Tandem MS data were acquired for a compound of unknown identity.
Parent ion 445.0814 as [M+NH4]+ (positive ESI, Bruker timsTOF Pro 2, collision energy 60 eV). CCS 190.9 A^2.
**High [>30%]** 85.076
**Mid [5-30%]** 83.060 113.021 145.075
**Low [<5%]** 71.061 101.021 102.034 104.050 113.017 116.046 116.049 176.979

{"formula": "C17H15F2N3O4S2", "name": "2-{[4-(2,5-difluorobenzenesulfonyl)piperazin-1-yl]sulfonyl}benzonitrile", "smiles": "N#Cc1ccccc1S(=O)(=O)N1CCN(S(=O)(=O)c2cc(F)ccc2F)CC1"}
